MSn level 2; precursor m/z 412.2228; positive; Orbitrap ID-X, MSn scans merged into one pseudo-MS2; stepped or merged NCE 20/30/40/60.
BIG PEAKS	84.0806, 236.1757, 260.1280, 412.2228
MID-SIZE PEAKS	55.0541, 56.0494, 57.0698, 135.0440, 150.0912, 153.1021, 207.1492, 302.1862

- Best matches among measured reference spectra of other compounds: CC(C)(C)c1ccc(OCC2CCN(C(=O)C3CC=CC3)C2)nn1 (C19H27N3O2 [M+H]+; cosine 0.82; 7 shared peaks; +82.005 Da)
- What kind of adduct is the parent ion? [M+H]+
- Top-ranked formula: C23H29N3O4
- Top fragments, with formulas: 260.1280 C15H18NO3+; 236.1757 C13H22N3O+; 207.1492 C12H19N2O+; 153.1021 C8H13N2O+; 135.0440 C8H7O2+; 84.0806 C5H10N+; 56.0494 C3H6N+; 55.0541 C4H7+
- Any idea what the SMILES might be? CC(C)(C)c1ccc(OCC2CCN(C(=O)CC3COc4ccccc4O3)C2)nn1
- Compound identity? 1-(3-{[(6-tert-butylpyridazin-3-yl)oxy]methyl}pyrrolidin-1-yl)-2-(2,3-dihydro-1,4-benzodioxin-2-yl)ethan-1-one
